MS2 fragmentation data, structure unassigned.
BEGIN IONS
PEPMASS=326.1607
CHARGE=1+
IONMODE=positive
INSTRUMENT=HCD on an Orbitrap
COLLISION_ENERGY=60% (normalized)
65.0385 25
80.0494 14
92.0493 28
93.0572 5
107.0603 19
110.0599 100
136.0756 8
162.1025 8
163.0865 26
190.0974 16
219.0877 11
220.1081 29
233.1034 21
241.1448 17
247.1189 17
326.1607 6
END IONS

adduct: [M+H]+
precursor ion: C17H20N5O2+
formula: C17H19N5O2
smiles: CCc1cnc2c(c1NCc1ccccn1)c(=O)n(C)c(=O)n2C
